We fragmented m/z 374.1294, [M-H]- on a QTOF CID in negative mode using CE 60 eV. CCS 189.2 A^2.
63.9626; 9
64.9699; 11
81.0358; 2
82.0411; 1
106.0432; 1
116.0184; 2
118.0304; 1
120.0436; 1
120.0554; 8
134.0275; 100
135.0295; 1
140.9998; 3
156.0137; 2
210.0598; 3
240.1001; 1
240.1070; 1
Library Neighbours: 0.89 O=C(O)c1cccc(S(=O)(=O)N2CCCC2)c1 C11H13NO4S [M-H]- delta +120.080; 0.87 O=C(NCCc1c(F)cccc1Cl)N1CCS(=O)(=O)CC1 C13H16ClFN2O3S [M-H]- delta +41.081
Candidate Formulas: C17H21N5O3S (+0.4 ppm), C12H24F2N3O6P (-1.1 ppm), C14H23Cl2N7O (+6.8 ppm); 99 CHNOPSFCl formulas within 10 ppm
Formula: C17H21N5O3S
Smiles: O=C(NC1CCc2ncnn2C1)c1cccc(S(=O)(=O)NCC2CC2)c1
